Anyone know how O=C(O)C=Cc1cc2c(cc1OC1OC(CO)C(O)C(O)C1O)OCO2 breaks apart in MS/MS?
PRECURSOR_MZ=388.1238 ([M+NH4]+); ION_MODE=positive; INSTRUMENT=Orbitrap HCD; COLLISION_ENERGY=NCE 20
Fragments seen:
191.0340:616 209.0447:999
